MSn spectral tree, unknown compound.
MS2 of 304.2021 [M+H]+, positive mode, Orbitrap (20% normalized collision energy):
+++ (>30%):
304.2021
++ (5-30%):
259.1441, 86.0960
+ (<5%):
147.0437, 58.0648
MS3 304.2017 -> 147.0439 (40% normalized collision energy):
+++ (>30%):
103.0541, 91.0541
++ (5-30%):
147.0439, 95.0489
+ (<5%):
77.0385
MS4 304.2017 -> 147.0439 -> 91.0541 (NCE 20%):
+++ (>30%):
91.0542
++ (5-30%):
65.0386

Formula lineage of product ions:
C17H26N3O2+ -(C8H19N3)-> C9H7O2+ -(C2O2)-> C7H7+
Molecular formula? C17H25N3O2
What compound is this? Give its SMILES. c12ccccc1c(NCCCNCCCN(C)C)cc(=O)o2
